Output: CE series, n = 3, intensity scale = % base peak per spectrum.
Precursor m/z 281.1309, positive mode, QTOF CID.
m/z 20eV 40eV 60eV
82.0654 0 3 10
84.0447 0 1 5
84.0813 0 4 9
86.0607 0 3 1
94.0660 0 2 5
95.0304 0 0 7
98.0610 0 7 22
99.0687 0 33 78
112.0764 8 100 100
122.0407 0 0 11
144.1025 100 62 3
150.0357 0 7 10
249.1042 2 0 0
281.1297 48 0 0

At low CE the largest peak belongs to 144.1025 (C7H14NO2+); by high CE, 112.0764 (C6H10NO+) is largest.
{"adduct": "[M+H]+", "formula": "C14H17FN2O3", "smiles": "COCC1CN(Cc2nc3ccc(F)cc3o2)CCO1", "name": "6-fluoro-2-{[2-(methoxymethyl)morpholin-4-yl]methyl}-1,3-benzoxazole"}
